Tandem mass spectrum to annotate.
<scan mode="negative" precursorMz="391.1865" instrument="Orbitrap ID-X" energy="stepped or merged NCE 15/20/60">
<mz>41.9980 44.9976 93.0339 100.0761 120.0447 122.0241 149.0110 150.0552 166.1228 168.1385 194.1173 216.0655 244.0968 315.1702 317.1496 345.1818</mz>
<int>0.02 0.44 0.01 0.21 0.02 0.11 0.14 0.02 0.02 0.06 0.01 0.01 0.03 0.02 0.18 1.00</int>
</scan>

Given [M+HCOO]-, one obtains M = 391.1865 - 44.9982 = 346.1883 Da.
How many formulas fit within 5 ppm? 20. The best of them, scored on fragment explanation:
C19H26N2O4 -2.8 ppm, 100%
C10H28FN6O4P -3.1 ppm, 86%
C11H28ClFN6O3 -3.6 ppm, 82%
C19H32ClFS -4.1 ppm, 71%
C12H26N8O2S -4.8 ppm, 99%
Chosen: C19H26N2O4. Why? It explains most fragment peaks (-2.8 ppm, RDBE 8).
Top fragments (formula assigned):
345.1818 C19H25N2O4-, loss of formic acid from the adduct (CH2O2)
317.1496 C17H21N2O4-, loss of C3H6O2
168.1385 C10H18NO-, loss of C10H9NO5
149.0110 C7H3NO3-, loss of C13H24NO3
122.0241 C6H4NO2-, loss of C14H23NO4
100.0761 C5H10NO-, loss of C15H17NO5
It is N-(2,3-dihydro-1,4-benzodioxin-6-yl)-1-(2,2-dimethylpropanoyl)piperidine-4-carboxamide, C19H26N2O4; SMILES string CC(C)(C)C(=O)N1CCC(C(=O)Nc2ccc3c(c2)OCCO3)CC1.
